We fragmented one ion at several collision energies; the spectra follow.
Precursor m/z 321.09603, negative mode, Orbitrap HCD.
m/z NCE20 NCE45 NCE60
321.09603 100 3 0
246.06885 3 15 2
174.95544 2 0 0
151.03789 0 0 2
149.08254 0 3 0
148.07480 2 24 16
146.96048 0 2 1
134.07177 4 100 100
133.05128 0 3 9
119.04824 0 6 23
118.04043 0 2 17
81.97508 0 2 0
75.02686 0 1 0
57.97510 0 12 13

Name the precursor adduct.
[M-H]-
What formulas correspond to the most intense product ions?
246.06885 C10H10N6S-
Write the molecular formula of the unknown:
C13H18N6S2
Top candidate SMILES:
CCCSCc1nnc2sc(-c3cc(C(C)C)[nH]n3)nn12
